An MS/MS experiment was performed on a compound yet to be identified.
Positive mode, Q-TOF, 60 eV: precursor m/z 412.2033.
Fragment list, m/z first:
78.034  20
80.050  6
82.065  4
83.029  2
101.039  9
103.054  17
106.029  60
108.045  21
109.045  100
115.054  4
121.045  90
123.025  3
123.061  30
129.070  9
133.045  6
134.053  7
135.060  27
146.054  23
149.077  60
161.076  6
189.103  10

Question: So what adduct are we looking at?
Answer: [M+H]+
Question: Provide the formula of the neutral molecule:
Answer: C23H26FN3O3
Question: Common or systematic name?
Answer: N-[4-(4-fluorophenyl)oxan-4-yl]-1-(pyridine-3-carbonyl)piperidine-4-carboxamide
Question: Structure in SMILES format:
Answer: C1CC(NC(=O)C2CCN(C(=O)c3cccnc3)CC2)(c2ccc(F)cc2)CCO1
